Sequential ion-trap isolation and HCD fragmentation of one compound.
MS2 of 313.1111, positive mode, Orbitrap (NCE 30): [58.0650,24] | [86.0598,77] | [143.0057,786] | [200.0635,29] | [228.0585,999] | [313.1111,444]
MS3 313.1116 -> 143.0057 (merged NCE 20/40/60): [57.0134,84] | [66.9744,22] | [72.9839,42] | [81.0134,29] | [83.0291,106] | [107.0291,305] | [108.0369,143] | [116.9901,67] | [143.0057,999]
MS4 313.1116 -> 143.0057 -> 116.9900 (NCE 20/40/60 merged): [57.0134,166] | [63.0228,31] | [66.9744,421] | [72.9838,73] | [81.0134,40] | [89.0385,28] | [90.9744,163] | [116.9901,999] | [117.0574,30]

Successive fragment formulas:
C15H19ClFN2O2+ -(C8H14N2O2)-> C7H5ClF+ -(C2H2)-> C5H3ClF+
Adduct: [M+H]+. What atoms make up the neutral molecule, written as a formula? C15H18ClFN2O2. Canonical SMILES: C(=O)(NC1CC1)C1CN(Cc2c(F)cccc2Cl)CCO1.
